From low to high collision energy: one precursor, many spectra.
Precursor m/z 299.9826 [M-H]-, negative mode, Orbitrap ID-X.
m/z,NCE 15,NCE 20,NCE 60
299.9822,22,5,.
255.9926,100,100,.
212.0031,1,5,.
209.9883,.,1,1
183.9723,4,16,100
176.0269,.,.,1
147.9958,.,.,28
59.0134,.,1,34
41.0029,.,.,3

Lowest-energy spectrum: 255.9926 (C11H8Cl2NO2-) on top. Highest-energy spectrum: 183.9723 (C8H4Cl2N-) on top.
1. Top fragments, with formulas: 255.9926 C11H8Cl2NO2-, 183.9723 C8H4Cl2N-, 147.9958 C8H3ClN-, 59.0134 C2H3O2-
2. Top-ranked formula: C12H9Cl2NO4
3. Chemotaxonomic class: Organoheterocyclic compounds > Indoles and derivatives > Indolecarboxylic acids and derivatives
4. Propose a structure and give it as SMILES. O=C(O)CCc1c(C(=O)O)[nH]c2cc(Cl)cc(Cl)c12
